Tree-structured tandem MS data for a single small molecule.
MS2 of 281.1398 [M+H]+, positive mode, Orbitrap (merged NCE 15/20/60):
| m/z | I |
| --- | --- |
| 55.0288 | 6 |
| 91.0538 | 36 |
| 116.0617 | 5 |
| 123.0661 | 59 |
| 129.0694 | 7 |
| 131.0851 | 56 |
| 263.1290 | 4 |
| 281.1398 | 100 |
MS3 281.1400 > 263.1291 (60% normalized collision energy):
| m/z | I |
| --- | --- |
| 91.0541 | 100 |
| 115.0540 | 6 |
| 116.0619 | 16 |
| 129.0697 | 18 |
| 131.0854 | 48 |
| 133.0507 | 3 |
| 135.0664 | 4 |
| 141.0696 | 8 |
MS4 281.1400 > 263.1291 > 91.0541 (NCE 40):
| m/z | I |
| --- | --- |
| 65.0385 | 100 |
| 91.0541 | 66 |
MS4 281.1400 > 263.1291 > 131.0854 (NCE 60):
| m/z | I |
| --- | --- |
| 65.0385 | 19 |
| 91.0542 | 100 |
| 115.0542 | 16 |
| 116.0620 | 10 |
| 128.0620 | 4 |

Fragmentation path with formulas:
C16H17N4O+ -(H2O)-> C16H15N4+ -(C9H8N4)-> C7H7+
C16H17N4O+ -(H2O)-> C16H15N4+ -(C6H4N4)-> C10H11+
Candidate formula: C16H16N4O. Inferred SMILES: Cn1cc(C#N)c(NC(=O)C2CCc3ccccc3C2)n1.
